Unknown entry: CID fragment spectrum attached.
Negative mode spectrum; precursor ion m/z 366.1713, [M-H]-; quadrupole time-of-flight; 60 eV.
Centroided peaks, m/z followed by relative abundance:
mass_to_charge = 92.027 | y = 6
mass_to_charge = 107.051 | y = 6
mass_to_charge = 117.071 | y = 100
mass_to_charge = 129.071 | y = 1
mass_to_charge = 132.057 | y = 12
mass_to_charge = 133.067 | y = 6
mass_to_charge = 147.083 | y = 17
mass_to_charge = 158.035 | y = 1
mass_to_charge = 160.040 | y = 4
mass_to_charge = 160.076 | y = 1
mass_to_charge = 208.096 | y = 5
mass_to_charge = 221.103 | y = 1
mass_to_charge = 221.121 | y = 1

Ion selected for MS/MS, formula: C22H24NO4-. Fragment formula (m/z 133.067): C9H9O-. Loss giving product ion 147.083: C12H13NO3. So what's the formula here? C22H25NO4. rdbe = 11. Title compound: 3-(3-methoxyphenyl)-3-[(1,2,3,4-tetrahydronaphthalen-1-yl)formamido]butanoic acid. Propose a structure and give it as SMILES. COc1cccc(C(C)(CC(=O)O)NC(=O)C2CCCc3ccccc32)c1.
